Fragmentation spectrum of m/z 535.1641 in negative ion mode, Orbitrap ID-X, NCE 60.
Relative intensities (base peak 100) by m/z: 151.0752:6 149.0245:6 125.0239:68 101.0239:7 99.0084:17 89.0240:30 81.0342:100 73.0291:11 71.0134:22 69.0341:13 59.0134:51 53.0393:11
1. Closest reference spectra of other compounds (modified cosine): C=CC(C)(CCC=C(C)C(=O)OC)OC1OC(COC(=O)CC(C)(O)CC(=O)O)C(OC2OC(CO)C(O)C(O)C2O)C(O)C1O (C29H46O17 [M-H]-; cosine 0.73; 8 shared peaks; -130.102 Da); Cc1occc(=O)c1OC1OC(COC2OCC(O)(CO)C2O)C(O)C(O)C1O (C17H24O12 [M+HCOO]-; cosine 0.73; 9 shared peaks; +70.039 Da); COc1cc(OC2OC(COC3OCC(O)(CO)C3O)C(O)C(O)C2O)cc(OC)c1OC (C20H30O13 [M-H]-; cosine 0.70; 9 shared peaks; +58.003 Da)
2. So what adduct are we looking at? [M+HCOO]-
3. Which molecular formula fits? C21H30O13
4. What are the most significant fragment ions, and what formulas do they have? 125.0239 C6H5O3-; 99.0084 C4H3O3-; 89.0240 C3H5O3-; 81.0342 C5H5O-; 73.0291 C3H5O2-; 71.0134 C3H3O2-; 69.0341 C4H5O-; 59.0134 C2H3O2-
5. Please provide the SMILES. O(C1OC(COC2OCC(O)(CO)C2O)C(O)C(O)C1O)C1OC=C2C(=O)OCCC2C1C=C
6. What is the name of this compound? 6'-O-beta-D-Apiofuranosylsweroside
7. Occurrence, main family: Caprifoliaceae
